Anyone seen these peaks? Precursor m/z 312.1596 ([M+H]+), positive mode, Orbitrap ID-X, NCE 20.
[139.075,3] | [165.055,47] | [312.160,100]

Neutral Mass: 311.1521
Formula: C19H21NO3
Precursor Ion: C19H22NO3+
Smiles: COc1ccc(C(=O)Nc2cccc3c2CCCC3)c(OC)c1
Name: 2,4-dimethoxy-N-(5,6,7,8-tetrahydro-1-naphthalenyl)benzamide
